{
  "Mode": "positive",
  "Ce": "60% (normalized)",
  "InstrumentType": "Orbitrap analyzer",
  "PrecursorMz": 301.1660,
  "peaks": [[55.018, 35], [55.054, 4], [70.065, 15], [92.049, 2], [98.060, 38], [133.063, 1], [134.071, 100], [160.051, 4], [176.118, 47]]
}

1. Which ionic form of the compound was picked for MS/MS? [M+H]+
2. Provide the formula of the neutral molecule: C16H20N4O2
3. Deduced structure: C1CC(=O)NC(C(=O)Nc2nc3ccccc3n2CCC)C1
